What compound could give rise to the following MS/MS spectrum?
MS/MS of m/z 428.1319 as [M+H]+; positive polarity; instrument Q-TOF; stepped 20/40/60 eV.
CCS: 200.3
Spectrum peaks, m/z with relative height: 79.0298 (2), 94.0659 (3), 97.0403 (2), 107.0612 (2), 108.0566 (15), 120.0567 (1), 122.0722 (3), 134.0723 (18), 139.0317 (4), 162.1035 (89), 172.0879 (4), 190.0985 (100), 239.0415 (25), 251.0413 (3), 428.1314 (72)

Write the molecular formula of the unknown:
C21H22ClN5OS
Substructures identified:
amide; aniline nitrogen; benzene ring; piperidine; thiazole; aryl chloride
Compound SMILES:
s1c(Cc2ccc(C)c(Cl)c2)cnc1NC(=O)C1CCCN(c2cnccn2)C1
